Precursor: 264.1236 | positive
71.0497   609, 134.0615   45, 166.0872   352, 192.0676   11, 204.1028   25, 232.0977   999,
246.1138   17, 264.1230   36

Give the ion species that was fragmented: [M+H]+. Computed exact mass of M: 263.1158. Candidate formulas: C14H17NO4 (+2.1 ppm), C11H18FNO5 (-2.2 ppm), C12H19F2NOS (+3.0 ppm), C15H18FNS (+7.3 ppm), C7H14FN7O3 (+8.0 ppm); 15 CHNOPSFCl formulas within 10 ppm. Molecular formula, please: C14H17NO4. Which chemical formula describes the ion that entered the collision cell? C14H18NO4+. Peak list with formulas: 232.0977 C13H14NO3+, 166.0872 C9H12NO2+, 134.0615 C8H8NO+, 71.0497 C4H7O+. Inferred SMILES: COC(=O)c1ccc(C)c(NC(=O)C2CCCO2)c1. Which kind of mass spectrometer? Bruker timsTOF Pro 2. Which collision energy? 20 eV. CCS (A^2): 161.9.
